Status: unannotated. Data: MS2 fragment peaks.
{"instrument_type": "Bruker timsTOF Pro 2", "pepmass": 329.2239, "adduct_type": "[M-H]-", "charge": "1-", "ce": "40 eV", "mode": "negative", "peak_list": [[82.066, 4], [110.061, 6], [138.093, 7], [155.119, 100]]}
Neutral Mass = 330.2307
Precursor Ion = C20H29N2O2-
Fragments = 155.119 C8H15N2O-; 138.093 C8H12NO-; 110.061 C6H8NO-; 82.066 C5H8N-
Formula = C20H30N2O2
Rdbe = 7
Groups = amide, benzene ring
Smiles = CCNC(=O)C1(NC(=O)CC(C)c2ccc(CC)cc2)CCCC1
